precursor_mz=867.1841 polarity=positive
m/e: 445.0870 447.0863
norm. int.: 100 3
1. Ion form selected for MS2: [2M+Na]+
2. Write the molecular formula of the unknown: C19H22N2O5S2
3. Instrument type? Bruker timsTOF Pro 2
4. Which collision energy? 40 eV
5. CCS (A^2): 270.4
